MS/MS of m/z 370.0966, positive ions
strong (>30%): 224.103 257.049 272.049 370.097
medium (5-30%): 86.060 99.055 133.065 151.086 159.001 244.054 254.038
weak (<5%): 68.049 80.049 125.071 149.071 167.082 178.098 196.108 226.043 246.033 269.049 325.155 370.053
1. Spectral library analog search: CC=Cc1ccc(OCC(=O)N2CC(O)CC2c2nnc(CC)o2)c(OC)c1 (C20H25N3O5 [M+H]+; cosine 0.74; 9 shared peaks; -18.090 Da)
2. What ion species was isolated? [M+H]+
3. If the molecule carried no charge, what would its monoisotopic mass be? 369.0892
4. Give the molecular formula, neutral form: C16H17ClFN3O4
5. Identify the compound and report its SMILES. CCc1nnc(C2CC(O)CN2C(=O)COc2ccc(F)c(Cl)c2)o1
6. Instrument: Orbitrap ID-X
7. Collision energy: NCE 20%
